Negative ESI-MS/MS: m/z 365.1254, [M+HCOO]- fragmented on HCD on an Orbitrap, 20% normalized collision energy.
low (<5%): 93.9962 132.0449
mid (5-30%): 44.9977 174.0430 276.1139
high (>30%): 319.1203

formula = C18H16N4O2
fragments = 319.1203 C18H15N4O2-, 174.0430 C9H6N2O2-
smiles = Cn1c(CNC(=O)Cc2noc3ccccc23)nc2ccccc21
